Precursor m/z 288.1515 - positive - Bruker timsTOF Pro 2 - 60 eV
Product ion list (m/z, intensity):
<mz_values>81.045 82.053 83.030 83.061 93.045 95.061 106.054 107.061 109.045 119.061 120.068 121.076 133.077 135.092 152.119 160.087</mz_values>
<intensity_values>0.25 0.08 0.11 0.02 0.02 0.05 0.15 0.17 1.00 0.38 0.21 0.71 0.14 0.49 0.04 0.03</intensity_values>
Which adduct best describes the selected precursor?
[M+H]+
Key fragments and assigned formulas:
121.076 C7H9N2+; 119.061 C7H7N2+; 109.045 C7H6F+
Fragment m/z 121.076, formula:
C7H9N2+
Anyone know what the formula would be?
C16H18FN3O
Candidate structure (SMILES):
O=C(Cc1ccccc1F)NCC1CCn2ccnc2C1
Name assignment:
2-(2-fluorophenyl)-N-({5H,6H,7H,8H-imidazo[1,2-a]pyridin-7-yl}methyl)acetamide
